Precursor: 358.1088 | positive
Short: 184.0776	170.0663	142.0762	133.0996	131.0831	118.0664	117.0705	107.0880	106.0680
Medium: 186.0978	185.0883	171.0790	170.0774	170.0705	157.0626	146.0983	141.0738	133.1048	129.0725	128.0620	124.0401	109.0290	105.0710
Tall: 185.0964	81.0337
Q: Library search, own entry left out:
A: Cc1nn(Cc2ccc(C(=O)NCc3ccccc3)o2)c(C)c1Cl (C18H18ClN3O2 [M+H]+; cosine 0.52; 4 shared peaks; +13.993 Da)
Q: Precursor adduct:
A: [M+Na]+
Q: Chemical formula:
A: C17H21NO4S
Q: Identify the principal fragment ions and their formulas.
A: 109.0290 C6H5O2+, 105.0710 C8H9+, 81.0337 C5H5O+
Q: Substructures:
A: amide, sulfone, benzene ring, furan
Q: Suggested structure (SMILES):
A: CCc1ccc(C(C)NC(=O)c2ccc(CS(C)(=O)=O)o2)cc1
Q: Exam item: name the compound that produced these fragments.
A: N-[1-(4-ethylphenyl)ethyl]-5-(methanesulfonylmethyl)furan-2-carboxamide
Q: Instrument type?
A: Bruker timsTOF Pro 2
Q: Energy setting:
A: 60 eV
Q: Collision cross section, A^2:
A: 192.1
